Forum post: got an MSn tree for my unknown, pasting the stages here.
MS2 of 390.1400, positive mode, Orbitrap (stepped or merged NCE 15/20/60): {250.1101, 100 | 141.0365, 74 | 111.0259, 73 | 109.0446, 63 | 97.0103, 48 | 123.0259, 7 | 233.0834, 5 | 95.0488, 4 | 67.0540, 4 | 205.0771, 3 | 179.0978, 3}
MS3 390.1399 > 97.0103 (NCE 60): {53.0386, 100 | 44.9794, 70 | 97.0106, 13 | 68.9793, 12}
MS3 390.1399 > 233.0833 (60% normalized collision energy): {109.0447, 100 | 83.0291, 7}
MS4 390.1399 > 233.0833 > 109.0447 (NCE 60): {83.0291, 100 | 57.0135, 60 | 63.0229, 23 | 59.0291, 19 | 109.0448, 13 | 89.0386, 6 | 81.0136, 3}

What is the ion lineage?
C18H21FN5O2S+ -(C13H16FN5O2)-> C5H5S+
C18H21FN5O2S+ -(C7H11NOS)-> C11H10FN4O+ -(C4H4N4O)-> C7H6F+
Adduct: [M+H]+
Formula: C18H20FN5O2S
Smiles: Cc1c(NC(=O)NC(CCO)c2cccs2)nnn1Cc1ccccc1F
